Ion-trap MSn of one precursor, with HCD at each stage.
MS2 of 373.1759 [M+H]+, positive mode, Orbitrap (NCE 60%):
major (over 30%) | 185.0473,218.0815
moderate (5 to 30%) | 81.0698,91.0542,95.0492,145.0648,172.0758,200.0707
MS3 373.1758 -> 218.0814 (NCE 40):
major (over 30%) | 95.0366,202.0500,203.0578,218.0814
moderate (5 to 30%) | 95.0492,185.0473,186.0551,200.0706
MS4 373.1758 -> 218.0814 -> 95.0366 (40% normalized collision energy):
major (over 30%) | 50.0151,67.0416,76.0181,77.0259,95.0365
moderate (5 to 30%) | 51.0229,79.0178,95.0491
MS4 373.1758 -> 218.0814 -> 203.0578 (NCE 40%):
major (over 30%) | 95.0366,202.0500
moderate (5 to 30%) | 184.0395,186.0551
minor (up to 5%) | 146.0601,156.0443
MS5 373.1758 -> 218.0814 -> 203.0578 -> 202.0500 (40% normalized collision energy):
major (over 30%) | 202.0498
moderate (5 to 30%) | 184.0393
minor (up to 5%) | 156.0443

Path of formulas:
C20H25N2O5+ -(C8H13NO2)-> C12H12NO3+ -(C7H7O2)-> C5H5NO+
C20H25N2O5+ -(C8H13NO2)-> C12H12NO3+ -(CH3)-> C11H9NO3+ -(H)-> C11H8NO3+
Formula	C20H24N2O5
Smiles	COc1cccc(Oc2ccc(C(=O)NC3(CCO)CCOCC3)nc2)c1
